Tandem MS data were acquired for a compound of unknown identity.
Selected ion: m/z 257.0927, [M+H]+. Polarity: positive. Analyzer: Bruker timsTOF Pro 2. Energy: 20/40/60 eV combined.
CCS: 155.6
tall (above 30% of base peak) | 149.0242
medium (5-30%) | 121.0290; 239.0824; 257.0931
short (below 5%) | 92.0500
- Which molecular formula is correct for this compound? C14H12N2O3
- Best-matching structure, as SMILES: O=C(NCc1ccccn1)c1ccc2c(c1)OCO2
